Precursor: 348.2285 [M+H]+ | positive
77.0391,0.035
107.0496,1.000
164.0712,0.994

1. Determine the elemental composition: C19H29N3O3
2. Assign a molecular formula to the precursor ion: C19H30N3O3+
3. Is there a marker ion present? 107.0496 = hydroxybenzyl; 77.0391 = phenyl
4. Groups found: amide; secondary amine; benzene ring; piperidine
5. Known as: 2-[4-({[3-methyl-1-(2-methylpropanoyl)piperidin-4-yl]amino}methyl)phenoxy]acetamide
6. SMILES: CC(C)C(=O)N1CCC(NCc2ccc(OCC(N)=O)cc2)C(C)C1
7. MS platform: Bruker timsTOF Pro 2
8. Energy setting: 20/40/60 eV combined
9. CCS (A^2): 186.2
